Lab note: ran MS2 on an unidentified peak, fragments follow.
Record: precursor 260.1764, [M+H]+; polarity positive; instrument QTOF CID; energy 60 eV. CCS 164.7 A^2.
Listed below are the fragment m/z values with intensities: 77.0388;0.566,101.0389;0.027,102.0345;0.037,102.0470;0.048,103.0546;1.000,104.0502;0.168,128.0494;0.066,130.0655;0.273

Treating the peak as [M+H]+ leaves a neutral of 260.1764 - 1.0073 = 259.1691 Da.
The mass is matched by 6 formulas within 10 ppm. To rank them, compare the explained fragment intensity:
C15H21N3O +2.6 ppm, 100%
C8H18FN9 +8.5 ppm, 44%
C12H22FN3O2 -1.9 ppm, 2%
C13H26NO2P -3.8 ppm, 2%
Result: C15H21N3O explains the most MS/MS signal at +2.6 ppm, RDBE 7.
Going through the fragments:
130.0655 C9H8N+, loss of C6H14N2O
128.0494 C9H6N+, loss of C6H16N2O
104.0502 C7H6N+, loss of C8H16N2O
103.0546 C8H7+, loss of C7H15N3O
102.0470 C8H6+, loss of C7H16N3O
102.0345 C7H4N+, loss of C8H18N2O
77.0388 C6H5+, loss of C9H17N3O; phenyl
Bond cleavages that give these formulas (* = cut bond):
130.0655 *C(C)c1cccc(C#N)c1
128.0494 *C(C)c1cccc(C#N)c1
104.0502 *c1cccc(C#N)c1
103.0546 *c1cccc(C(*)C)c1
With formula C15H21N3O, the structure that explains the spectrum is CCC(C)(C)NC(=O)NC(C)c1cccc(C#N)c1.
